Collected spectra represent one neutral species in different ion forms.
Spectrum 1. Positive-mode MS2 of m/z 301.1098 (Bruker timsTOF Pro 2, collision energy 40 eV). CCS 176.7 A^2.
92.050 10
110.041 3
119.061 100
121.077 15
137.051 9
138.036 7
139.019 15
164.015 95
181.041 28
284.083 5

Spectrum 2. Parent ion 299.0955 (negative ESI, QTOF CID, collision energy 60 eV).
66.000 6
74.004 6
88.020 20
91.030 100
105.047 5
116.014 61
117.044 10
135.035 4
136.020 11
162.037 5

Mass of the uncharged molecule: 300.1025 from 301.1098 as [M+H]+, 300.1028 from 299.0955 as [M-H]-.
Formula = C15H13FN4O2
Fragments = from the [M+H]+ precursor, 181.041 C8H6FN2O2+, 164.015 C8H3FNO2+, 137.051 C7H6FN2+, 119.061 C7H7N2+, 92.050 C6H6N+
Smiles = c1cc(C(N)=O)c(F)cc1NC(=O)c1ccnc(C2CC2)n1
